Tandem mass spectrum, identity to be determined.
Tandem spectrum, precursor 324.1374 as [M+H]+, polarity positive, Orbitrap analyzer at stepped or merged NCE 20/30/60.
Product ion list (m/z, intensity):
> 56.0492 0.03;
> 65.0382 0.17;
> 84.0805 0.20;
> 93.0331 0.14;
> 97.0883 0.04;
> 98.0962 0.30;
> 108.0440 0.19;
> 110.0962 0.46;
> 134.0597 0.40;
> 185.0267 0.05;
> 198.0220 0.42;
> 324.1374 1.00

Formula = C15H21N3O3S
Groups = amide; tertiary amine; sulfonamide; benzene ring; pyrrolidine
Smiles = O=S(=O)(c1ccc(NC(C)=O)cc1)N1CC(N2CCCC2)C1
